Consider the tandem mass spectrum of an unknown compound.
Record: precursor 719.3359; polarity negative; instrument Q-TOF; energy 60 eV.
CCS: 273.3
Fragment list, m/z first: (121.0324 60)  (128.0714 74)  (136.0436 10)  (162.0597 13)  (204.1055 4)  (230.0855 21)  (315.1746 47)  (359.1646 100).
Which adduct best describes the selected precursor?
[2M-H]-
What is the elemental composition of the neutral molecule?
C16H28N2O5S
Give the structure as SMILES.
CCCCS(=O)(=O)N1CCC(C(=O)N2CCCCC2C(=O)O)CC1
